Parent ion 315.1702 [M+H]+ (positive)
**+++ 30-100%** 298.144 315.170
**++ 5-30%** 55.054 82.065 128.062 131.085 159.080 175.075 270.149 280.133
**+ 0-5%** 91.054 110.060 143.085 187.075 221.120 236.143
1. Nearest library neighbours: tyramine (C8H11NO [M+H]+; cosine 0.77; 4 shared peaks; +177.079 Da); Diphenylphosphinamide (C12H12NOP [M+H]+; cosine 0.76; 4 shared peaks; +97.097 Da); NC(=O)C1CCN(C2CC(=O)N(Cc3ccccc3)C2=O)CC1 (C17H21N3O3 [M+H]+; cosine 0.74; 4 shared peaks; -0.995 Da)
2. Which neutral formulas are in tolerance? C18H22N2O3 (-0.4 ppm), C10H24ClFN6O2 (-1.3 ppm), C10H26N4O5S (+1.7 ppm), C12H23N6O2P (+2.9 ppm), C11H19FN8O2 (+4.5 ppm); 17 CHNOPSFCl formulas within 5 ppm
3. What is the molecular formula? C18H22N2O3
4. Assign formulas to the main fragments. 298.144 C18H20NO3+; 280.133 C18H18NO2+; 270.149 C17H20NO2+; 175.075 C11H11O2+; 159.080 C11H11O+; 128.062 C10H8+; 82.065 C5H8N+; 55.054 C4H7+
5. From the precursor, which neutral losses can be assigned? H3N (ammonia) to 298.144, CH3NO (formamide (or NH3 + CO)) to 270.149
6. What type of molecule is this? Phenylpropanoids and polyketides > Coumarins and derivatives
7. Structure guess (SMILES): Cc1ccc2c(CN3CCC(C(N)=O)CC3)cc(=O)oc2c1C
8. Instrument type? Orbitrap ID-X, MSn scans merged into one pseudo-MS2
9. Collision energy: stepped or merged NCE 15/20/30/40/60
